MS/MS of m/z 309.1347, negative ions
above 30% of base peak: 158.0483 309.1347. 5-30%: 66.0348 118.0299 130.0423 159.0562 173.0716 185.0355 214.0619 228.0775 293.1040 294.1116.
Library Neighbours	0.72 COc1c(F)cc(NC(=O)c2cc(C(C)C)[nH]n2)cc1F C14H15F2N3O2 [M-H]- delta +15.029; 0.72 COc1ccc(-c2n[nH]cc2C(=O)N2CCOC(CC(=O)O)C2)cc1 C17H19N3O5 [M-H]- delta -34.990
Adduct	[M-H]-
Formula	C17H18N4O2
Smiles	COc1ccc(-c2[nH]ncc2C(=O)NCCn2cccc2)cc1
Name	3-(4-methoxyphenyl)-N-[2-(1H-pyrrol-1-yl)ethyl]-1H-pyrazole-4-carboxamide
Instrument	Orbitrap ID-X, MSn scans merged into one pseudo-MS2
Collision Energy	merged NCE 20/40/45/60
